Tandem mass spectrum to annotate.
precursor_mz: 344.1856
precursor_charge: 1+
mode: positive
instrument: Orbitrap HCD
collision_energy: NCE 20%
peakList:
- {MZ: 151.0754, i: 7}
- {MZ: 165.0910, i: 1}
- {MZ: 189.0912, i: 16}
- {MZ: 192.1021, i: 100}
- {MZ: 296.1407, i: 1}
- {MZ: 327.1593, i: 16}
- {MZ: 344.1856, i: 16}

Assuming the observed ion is [M+H]+, M is 344.1856 - 1.0073 = 343.1783 Da.
5 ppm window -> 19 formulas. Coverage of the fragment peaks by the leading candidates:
C20H25NO4 -0.1 ppm, 100%
C10H23F2N7O4 +1.1 ppm, 94%
C13H25N7O2S -2.1 ppm, 99%
C14H26N5O3P +2.9 ppm, 88%
Formula C20H25NO4 matches the most product ion signal (-0.1 ppm, 9 rings plus double bonds).
Formulas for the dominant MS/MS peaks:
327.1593 C20H23O4+, loss of ammonia (H3N)
192.1021 C11H14NO2+, loss of C9H12O2
189.0912 C12H13O2+, loss of C8H13NO2
151.0754 C9H11O2+, loss of C11H15NO2
Which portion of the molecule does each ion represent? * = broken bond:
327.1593 *CCc1cc(OC)c(OC)cc1C(*)Cc1ccc(OC)c(OC)c1
192.1021 *C1NCCc2cc(OC)c(OC)cc21
151.0754 *Cc1ccc(OC)c(OC)c1
Verdict: Tetrahydropapaverine, formula C20H25NO4, SMILES COc1ccc(CC2NCCc3cc(OC)c(OC)cc32)cc1OC.
Which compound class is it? Organoheterocyclic compounds > Isoquinolines and derivatives > Benzylisoquinolines
